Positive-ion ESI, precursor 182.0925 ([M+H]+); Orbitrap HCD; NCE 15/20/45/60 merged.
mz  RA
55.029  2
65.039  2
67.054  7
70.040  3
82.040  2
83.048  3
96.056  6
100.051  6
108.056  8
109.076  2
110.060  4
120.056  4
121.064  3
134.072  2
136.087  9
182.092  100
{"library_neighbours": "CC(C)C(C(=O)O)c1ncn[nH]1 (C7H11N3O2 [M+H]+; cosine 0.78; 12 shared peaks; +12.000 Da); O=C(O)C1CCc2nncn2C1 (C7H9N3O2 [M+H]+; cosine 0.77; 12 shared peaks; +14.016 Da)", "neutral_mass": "181.0851", "formula": "C8H11N3O2", "smiles": "O=C(O)C1CCc2nncn2CC1"}
